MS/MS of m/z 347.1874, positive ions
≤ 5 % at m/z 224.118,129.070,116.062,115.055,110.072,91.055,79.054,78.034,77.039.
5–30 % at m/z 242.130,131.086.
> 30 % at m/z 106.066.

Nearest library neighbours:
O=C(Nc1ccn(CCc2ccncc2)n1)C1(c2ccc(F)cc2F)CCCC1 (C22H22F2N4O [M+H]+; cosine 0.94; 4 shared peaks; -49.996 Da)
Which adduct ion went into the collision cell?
[M+H]+
Assigned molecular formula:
C21H22N4O
Deduce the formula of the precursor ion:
C21H23N4O+
Annotation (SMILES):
Cc1cccc(C2(C(=O)Nc3ccn(CCc4ccncc4)n3)CC2)c1
MS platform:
Bruker timsTOF Pro 2
Collision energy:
stepped 20/40/60 eV
CCS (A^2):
184.4
